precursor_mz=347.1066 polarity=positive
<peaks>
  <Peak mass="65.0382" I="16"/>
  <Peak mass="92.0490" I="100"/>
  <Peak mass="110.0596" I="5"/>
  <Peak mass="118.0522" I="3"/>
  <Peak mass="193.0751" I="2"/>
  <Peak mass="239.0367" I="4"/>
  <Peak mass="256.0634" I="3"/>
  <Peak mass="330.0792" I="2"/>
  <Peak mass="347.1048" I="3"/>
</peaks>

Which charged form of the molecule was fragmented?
[M+H]+
Exact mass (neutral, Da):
346.1001
Which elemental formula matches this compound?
C18H14N6S
Instrument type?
Orbitrap ID-X
CE:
NCE 60%
